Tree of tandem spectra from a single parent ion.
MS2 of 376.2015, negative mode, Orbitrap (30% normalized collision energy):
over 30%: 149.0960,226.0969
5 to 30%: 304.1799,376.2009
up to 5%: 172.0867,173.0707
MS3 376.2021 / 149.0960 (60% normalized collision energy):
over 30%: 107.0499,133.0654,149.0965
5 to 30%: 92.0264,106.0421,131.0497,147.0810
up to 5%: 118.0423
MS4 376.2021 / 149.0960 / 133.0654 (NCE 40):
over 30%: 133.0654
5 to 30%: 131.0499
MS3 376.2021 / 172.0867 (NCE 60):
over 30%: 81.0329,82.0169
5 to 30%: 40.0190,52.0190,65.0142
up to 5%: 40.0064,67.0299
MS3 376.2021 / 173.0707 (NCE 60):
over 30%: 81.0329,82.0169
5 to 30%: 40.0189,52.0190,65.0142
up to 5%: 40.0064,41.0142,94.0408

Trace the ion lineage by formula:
C23H26N3O2-, minus C13H16O2 gives C10H10N3-
Precursor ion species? [M-H]-
What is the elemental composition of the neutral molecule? C23H27N3O2
Canonical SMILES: Cc1ccc(C(C)C)c(OC(C)C(=O)Nc2ccnn2Cc2ccccc2)c1
